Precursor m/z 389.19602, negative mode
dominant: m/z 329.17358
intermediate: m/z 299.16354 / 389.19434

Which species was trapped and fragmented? [M-H]-
neutral_monoisotopic_mass: 390.2042
Formula: C22H30O6
Neutral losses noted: C2H4O2 (acetic acid) to 329.17358
State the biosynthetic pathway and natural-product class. Terpenoids; Diterpenoids
Proposed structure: c1cocc1CCC1(C)C(C)CCC2(CO)C(C(=O)O)=CC(OC(C)=O)CC21
Name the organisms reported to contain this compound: Baccharis halimifolia
Instrument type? Orbitrap ID-X
CE: NCE 15
